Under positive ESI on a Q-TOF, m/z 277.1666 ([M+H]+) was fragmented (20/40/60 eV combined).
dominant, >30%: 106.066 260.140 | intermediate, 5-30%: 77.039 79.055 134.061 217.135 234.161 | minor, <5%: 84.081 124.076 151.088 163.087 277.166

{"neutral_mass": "276.1586", "precursor_ion": "C14H21N4O2+", "neutral_losses": "H3N (ammonia) to 260.140, CHNO (isocyanic acid) to 234.161", "formula": "C14H20N4O2", "groups": "amide; urea; pyridine; piperidine", "smiles": "CCc1ccnc(C(=O)N2CCC(NC(N)=O)CC2)c1", "name": "[1-(4-ethylpyridine-2-carbonyl)piperidin-4-yl]urea"}
